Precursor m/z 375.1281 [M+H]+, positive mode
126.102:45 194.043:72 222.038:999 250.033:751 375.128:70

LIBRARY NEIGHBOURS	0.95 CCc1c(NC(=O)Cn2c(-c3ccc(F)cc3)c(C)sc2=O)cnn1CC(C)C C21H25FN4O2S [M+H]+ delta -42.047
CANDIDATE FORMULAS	C15H23ClF4N2S (+0.4 ppm), C18H19FN4O2S (-1.2 ppm), C12H21ClF6N2O2 (+3.3 ppm), C9H19F5N4O6 (-4.4 ppm); 60 CHNOPSFCl formulas within 5 ppm
FORMULA	C18H19FN4O2S
FRAGMENTS	250.033 C12H9FNO2S+; 222.038 C11H9FNOS+; 194.043 C10H9FNS+; 126.102 C6H12N3+
SMILES	CCc1nn(C)cc1NC(=O)Cn1c(-c2ccc(F)cc2)c(C)sc1=O
INSTRUMENT	Orbitrap ID-X
COLLISION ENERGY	20% (normalized)
